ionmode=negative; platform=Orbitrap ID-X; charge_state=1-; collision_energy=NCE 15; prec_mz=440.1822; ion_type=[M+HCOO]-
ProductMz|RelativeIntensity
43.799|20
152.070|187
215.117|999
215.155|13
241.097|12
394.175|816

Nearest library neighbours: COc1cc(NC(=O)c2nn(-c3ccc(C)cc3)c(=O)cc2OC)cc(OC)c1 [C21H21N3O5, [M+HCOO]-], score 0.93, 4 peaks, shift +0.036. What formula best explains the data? C22H25N3O4. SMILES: COc1cc(NC(=O)Nc2ccc3c(c2)CCCN3C(=O)C2CC2)cc(OC)c1.
